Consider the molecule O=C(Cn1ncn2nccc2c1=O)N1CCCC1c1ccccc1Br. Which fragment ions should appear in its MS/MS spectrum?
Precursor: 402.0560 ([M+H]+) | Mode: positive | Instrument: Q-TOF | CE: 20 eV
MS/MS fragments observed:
<pre>
402.056 84 C17H17BrN5O2+
226.023 100 C10H13BrN+
208.997 6 C10H10Br+
177.042 80 C7H5N4O2+
149.047 44 C6H5N4O+
</pre>
